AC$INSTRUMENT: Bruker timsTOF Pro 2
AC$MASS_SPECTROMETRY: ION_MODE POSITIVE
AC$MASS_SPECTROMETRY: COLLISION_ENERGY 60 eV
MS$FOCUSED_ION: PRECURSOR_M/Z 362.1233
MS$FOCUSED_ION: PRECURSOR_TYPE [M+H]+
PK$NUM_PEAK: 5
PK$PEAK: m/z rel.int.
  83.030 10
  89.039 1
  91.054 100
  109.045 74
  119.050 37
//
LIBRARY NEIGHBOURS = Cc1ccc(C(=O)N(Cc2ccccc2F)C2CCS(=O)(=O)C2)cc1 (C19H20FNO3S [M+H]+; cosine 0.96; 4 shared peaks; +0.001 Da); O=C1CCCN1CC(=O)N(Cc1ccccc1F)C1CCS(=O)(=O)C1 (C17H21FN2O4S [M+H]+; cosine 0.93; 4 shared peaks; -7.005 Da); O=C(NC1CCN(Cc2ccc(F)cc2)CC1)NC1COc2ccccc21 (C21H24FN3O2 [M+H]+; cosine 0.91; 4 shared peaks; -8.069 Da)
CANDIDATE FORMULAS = C13H16N9O2P (-1.2 ppm), C19H20FNO3S (+3.4 ppm), C16H18F3NO5 (+6.4 ppm), C10H24ClN5O5S (-7.3 ppm), C13H25ClFNO5S (+9.5 ppm); 87 CHNOPSFCl formulas within 10 ppm
FORMULA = C19H20FNO3S
DIAGNOSTIC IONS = 109.045 = fluorobenzyl; 91.054 = benzyl/tropylium
SMILES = Cc1ccccc1C(=O)N(Cc1ccccc1F)C1CCS(=O)(=O)C1
